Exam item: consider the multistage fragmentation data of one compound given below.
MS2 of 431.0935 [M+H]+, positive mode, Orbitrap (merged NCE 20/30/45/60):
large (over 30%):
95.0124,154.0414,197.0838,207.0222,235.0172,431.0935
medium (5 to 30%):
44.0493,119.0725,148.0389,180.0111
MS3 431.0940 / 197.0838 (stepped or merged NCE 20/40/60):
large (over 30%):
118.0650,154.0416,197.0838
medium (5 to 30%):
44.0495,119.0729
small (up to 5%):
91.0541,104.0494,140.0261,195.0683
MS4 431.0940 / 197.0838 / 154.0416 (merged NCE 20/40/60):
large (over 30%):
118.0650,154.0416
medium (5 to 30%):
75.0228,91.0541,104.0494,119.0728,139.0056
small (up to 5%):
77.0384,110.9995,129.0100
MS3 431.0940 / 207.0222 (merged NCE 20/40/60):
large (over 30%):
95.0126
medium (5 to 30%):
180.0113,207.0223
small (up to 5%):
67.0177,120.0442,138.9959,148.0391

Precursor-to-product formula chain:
C20H20ClN4O3S+, minus C10H6N2O3S gives C10H14ClN2+, minus C2H5N gives C8H9ClN+
C20H20ClN4O3S+, minus C11H13ClN2O gives C9H7N2O2S+
Question: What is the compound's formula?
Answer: C20H19ClN4O3S
Question: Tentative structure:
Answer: n1c(CC(=O)N2CCN(c3cccc(Cl)c3)CC2)csc1NC(=O)c1ccco1
